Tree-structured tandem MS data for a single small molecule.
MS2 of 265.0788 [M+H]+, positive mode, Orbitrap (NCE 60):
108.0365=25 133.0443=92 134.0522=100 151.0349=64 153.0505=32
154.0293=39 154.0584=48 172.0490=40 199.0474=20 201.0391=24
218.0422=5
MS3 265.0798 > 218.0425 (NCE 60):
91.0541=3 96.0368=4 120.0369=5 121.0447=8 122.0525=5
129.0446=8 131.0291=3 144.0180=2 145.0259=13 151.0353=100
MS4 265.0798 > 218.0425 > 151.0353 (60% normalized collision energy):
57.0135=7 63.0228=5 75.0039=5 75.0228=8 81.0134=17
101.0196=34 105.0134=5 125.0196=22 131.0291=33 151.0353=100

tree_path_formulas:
C10H12F3N2O3+ -(CH5NO)-> C9H7F3NO2+
1. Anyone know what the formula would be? C10H11F3N2O3
2. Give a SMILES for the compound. c1([N+](=O)[O-])ccc(F)c(C(C)(N)C(F)(F)CO)c1
